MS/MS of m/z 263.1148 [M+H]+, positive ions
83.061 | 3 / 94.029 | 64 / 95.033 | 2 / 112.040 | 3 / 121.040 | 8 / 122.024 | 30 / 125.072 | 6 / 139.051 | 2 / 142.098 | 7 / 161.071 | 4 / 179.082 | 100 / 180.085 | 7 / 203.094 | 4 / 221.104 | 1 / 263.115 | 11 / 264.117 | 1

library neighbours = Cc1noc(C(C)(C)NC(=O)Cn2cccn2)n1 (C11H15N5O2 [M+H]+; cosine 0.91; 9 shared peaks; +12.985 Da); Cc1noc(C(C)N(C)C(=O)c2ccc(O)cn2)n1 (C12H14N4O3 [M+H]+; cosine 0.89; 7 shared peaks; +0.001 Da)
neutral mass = 262.1066
candidate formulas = C10H19N2O4P (-2.7 ppm), C12H14N4O3 (+3.6 ppm), C10H11FN8 (-5.9 ppm), C7H14F4N4O2 (+8.5 ppm); 16 CHNOPSFCl formulas within 10 ppm
formula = C12H14N4O3
name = 3-hydroxy-N-[1-(5-methyl-1,2,4-oxadiazol-3-yl)propyl]pyridine-2-carboxamide
smiles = n1oc(C)nc1C(CC)NC(=O)c1ncccc1O
instrument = Bruker timsTOF Pro 2
collision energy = 20/40/60 eV combined
ccs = 158.1
